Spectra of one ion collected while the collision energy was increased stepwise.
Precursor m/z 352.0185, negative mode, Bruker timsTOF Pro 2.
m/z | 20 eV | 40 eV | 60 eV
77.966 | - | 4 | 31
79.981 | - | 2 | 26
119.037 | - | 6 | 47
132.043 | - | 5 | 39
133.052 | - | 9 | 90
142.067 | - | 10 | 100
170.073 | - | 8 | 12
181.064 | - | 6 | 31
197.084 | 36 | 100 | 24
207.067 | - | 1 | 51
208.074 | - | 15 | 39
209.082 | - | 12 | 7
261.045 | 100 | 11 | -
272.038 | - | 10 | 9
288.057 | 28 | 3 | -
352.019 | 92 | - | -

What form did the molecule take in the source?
[M-H]-
Peak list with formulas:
133.052 C6H5N4-, 79.981 H2NO2S-, 77.966 NO2S-
Based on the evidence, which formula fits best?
C12H11N5O4S2
Best-matching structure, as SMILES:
NS(=O)(=O)c1ccc(S(=O)(=O)Nc2ccc3nncn3c2)cc1
Which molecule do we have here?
N1-{[1,2,4]triazolo[4,3-a]pyridin-6-yl}benzene-1,4-disulfonamide
